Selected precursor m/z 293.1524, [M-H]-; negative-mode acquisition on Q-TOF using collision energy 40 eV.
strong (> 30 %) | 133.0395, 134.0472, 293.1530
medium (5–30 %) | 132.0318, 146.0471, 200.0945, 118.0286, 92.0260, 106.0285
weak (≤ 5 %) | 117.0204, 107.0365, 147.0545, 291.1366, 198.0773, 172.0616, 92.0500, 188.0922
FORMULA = C16H18N6
SMILES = c1ccc(N2CCC(CNc3ncnc4nc[nH]c34)C2)cc1
